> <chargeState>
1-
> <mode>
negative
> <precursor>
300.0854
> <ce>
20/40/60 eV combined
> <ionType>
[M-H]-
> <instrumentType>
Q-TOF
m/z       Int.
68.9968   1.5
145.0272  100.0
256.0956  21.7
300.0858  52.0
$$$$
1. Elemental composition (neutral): C14H14F3NO3
2. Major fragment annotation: 256.0956 C13H13F3NO-; 145.0272 C7H4F3-
3. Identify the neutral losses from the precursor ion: CO2 (carbon dioxide) to 256.0956
4. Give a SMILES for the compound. CC1(C(=O)O)CCN(C(=O)c2ccccc2C(F)(F)F)C1
